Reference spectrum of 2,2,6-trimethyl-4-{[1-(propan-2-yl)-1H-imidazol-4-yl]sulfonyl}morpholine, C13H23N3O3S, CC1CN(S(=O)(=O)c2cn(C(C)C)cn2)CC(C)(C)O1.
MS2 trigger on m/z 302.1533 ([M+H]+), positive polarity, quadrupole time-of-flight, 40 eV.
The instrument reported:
-----
peak 188.049 I=11 C6H10N3O2S+;
peak 173.039 I=40 C6H9N2O2S+;
peak 157.043 I=23 C6H9N2OS+;
peak 130.992 I=26 C3H3N2O2S+;
peak 129.115 I=13 C7H15NO+;
peak 114.997 I=24 C3H3N2OS+;
peak 96.081 I=11 C6H10N+;
peak 84.081 I=100 C5H10N+
-----
